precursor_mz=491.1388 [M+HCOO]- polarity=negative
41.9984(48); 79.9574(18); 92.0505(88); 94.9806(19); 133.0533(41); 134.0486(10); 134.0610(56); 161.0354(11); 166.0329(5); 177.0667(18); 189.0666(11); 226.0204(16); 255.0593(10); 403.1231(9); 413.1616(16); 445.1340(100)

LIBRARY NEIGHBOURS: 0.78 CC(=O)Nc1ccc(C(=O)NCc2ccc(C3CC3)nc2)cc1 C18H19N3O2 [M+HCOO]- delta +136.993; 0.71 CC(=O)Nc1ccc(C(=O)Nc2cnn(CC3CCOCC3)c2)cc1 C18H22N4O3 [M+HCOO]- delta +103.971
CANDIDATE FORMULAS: C24H22N4O3S (-1.5 ppm), C11H26F4N6O4S2 (+2.9 ppm), C18H27ClN4O5S (+3.4 ppm); 137 CHNOPSFCl formulas within 5 ppm
FORMULA: C24H22N4O3S
GROUPS: amide; lactam; benzene ring; pyridine
NAME: 4-ACETAMIDO-N-[(6-ETHYL-5-OXO-5,6-DIHYDROPYRIDO[2,3-B][1,5]BENZOTHIAZEPIN-9-YL)METHYL]BENZAMIDE
SMILES: CCN1C(=O)c2cccnc2Sc2cc(CNC(=O)c3ccc(NC(C)=O)cc3)ccc21
INSTRUMENT: Orbitrap ID-X, MSn scans merged into one pseudo-MS2
COLLISION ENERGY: merged NCE 15/20/40/60
